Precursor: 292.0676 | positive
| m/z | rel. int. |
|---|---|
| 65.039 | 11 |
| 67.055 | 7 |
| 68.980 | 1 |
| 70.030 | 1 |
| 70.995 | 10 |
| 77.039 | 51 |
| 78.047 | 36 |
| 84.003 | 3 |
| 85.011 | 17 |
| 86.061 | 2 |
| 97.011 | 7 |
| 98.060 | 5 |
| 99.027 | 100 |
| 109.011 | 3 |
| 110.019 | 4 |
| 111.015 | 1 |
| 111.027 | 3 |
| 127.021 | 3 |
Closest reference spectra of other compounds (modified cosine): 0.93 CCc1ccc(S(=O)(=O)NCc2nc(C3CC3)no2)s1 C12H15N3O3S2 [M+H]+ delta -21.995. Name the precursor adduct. [M+H]+. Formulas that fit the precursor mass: C11H17NO4S2 (+1.5 ppm), C8H15F2NO6S (+5.2 ppm), C10H14ClN3O5 (-6.4 ppm), C9H16F3NO2S2 (+9.9 ppm); 48 CHNOPSFCl formulas within 10 ppm. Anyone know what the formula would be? C11H17NO4S2. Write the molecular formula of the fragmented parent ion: C11H18NO4S2+. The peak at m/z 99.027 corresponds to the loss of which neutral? C6H11NO4S. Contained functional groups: alcohol, sulfonamide, morpholine, thiophene. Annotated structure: CCc1ccc(S(=O)(=O)N2CCOC(CO)C2)s1. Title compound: {4-[(5-ethylthiophen-2-yl)sulfonyl]morpholin-2-yl}methanol. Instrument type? Bruker timsTOF Pro 2. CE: 60 eV. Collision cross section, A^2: 159.2.
